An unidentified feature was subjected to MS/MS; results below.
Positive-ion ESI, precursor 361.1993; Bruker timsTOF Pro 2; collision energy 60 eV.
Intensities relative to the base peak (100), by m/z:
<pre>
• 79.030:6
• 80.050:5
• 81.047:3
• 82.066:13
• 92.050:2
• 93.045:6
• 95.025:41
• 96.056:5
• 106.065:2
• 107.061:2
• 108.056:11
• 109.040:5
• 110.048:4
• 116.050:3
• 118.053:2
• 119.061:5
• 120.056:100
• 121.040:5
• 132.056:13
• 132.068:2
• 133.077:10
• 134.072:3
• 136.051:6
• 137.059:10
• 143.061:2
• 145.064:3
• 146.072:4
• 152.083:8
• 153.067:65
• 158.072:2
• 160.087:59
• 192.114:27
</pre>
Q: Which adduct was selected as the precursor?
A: [M+H]+
Q: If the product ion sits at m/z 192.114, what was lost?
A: C7H11N3O2
Q: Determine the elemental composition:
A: C17H24N6O3
Q: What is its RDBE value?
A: 9
Q: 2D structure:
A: COCCn1ccc(C(=O)NCC2CC(OC)CN2c2ccncn2)n1
Q: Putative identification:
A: N-{[(2S,4S)-4-methoxy-1-(pyrimidin-4-yl)pyrrolidin-2-yl]methyl}-1-(2-methoxyethyl)-1H-pyrazole-3-carboxamide
